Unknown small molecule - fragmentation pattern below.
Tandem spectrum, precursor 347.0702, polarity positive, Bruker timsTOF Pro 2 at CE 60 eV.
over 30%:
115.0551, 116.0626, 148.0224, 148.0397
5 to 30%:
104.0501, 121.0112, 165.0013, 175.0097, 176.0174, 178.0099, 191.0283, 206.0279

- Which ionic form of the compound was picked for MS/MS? [M+H]+
- Mass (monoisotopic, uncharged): 346.0623
- Determine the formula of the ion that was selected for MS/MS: C16H15N2O5S+
- Fragment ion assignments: 206.0279 C10H8NO2S+; 176.0174 C9H6NOS+; 148.0224 C8H6NS+
- Elemental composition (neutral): C16H14N2O5S
- Output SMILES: O=C(NC(C(=O)O)C1CC1)c1cnc(-c2ccc3c(c2)OCO3)s1
